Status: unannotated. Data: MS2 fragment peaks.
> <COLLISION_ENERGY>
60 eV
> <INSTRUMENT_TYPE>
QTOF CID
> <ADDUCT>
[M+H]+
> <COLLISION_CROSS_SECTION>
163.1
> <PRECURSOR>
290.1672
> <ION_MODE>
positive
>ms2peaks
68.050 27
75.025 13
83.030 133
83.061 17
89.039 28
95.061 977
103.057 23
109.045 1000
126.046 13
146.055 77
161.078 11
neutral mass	289.1590
precursor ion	C16H21FN3O+
fragments	146.055 C10H7F+, 109.045 C7H6F+, 95.061 C5H7N2+
diagnostic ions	109.045 = fluorobenzyl
formula	C16H20FN3O
rdbe	8
groups	amide; benzene ring; imidazole; aryl fluoride
smiles	Cc1c[nH]c(CNC(=O)CC(C)Cc2cccc(F)c2)n1
